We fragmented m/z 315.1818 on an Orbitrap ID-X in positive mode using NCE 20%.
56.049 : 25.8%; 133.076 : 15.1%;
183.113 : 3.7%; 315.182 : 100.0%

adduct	[M+H]+
formula	C17H22N4O2
rdbe	9
smiles	Cc1nc2ccccc2n1C1CN(C(=O)NCC2CCCO2)C1
